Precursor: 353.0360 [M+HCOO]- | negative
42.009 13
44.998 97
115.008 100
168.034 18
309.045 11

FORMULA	C8H8N10S2
SMILES	Cn1nnnc1Sc1ccc(Sc2nnnn2C)nn1
INSTRUMENT	Orbitrap ID-X
COLLISION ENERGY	merged NCE 15/20/60
